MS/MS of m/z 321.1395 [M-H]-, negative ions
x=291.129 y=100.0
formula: C15H22N4O2S
groups: alcohol, methoxy, thiazole, pyrimidine
smiles: COCc1nc(C)cc(NC(CO)c2csc(C(C)C)n2)n1
instrument: Bruker timsTOF Pro 2
collision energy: 20 eV
ccs: 182.5
